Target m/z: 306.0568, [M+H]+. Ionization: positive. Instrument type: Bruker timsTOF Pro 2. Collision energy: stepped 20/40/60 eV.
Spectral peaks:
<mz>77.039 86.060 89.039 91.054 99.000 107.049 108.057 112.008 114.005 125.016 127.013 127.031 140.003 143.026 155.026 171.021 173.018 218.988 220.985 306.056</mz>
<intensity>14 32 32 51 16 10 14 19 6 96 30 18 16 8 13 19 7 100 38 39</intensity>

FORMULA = C12H16ClNO4S
SMILES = COc1cc(C)c(Cl)cc1S(=O)(=O)N1CCOCC1
